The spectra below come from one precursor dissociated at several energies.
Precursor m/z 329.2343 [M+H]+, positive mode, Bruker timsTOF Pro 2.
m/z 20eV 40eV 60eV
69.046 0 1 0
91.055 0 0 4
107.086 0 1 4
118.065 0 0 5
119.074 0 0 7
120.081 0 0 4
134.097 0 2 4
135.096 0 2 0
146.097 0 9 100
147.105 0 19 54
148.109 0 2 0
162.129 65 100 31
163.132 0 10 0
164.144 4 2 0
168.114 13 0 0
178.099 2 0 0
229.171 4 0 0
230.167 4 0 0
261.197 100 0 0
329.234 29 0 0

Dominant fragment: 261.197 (C16H25N2O+) at low energy, 146.097 (C10H12N+) at high energy.
Top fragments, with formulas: 261.197 C16H25N2O+; 168.114 C8H14N3O+; 162.129 C11H16N+; 147.105 C10H13N+; 146.097 C10H12N+. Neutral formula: C19H28N4O. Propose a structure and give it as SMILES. CCc1nc(C(C)C)ccc1CN1CC(OC)CC1c1ncc[nH]1.
